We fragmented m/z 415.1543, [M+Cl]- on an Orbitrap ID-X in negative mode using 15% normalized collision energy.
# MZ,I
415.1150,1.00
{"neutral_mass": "380.1848", "formula": "C21H24N4O3", "precursor_ion": "C21H24ClN4O3-"}
